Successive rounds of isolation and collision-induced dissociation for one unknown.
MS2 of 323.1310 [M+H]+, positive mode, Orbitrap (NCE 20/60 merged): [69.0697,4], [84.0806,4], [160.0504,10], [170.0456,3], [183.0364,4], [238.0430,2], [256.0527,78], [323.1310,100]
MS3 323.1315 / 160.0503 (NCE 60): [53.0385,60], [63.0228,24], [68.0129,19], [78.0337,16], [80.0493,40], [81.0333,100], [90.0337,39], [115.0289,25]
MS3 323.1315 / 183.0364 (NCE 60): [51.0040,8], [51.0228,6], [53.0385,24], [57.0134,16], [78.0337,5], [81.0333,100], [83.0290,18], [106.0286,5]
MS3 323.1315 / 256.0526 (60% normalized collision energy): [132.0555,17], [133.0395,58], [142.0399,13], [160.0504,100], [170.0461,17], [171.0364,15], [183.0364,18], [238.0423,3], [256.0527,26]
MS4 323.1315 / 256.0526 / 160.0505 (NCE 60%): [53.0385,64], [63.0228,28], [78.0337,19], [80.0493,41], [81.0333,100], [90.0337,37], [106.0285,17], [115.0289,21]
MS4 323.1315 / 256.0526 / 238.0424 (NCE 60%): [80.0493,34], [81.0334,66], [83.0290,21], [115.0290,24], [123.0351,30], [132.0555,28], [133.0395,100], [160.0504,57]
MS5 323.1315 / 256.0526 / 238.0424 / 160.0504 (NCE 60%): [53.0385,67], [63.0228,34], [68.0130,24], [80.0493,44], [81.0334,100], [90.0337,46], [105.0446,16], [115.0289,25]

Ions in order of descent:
C15H17F2N4O2+, minus C7H11F2NO gives C8H6N3O+
C15H17F2N4O2+, minus C2H10FN gives C13H7FN3O2+, minus C5HFO gives C8H6N3O+
C15H17F2N4O2+, minus C2H10FN gives C13H7FN3O2+, minus H2O gives C13H5FN3O+
Which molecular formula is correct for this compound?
C15H16F2N4O2
What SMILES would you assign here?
O=C(c1ncn(-c2ccc(OC(F)F)cc2)n1)N1CCCCC1
